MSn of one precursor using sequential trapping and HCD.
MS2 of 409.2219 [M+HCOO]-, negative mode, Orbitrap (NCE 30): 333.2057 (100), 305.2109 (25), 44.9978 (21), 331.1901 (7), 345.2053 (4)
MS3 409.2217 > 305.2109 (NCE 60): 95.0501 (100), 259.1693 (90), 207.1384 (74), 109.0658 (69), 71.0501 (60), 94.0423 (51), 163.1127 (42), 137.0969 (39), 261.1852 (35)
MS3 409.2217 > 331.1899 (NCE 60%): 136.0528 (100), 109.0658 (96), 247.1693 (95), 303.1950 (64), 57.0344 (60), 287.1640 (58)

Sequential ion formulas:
C22H33O7- -(C3H4O4)-> C19H29O3-
C22H33O7- -(C2H6O3)-> C20H27O4-
1. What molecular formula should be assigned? C21H32O5
2. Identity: Tetrahydrocortisone
3. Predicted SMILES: CC12CCC(O)CC1CCC1C2C(=O)CC2(C)C1CCC2(O)C(=O)CO
